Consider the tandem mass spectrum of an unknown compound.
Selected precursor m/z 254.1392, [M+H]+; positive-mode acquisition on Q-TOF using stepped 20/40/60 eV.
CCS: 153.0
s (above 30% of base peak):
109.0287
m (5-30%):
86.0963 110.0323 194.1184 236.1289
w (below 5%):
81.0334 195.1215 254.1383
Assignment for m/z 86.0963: C5H12N+. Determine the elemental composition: C13H19NO4. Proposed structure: N(CCC(=O)O)(CC(C)C)C(=O)c1occc1C.
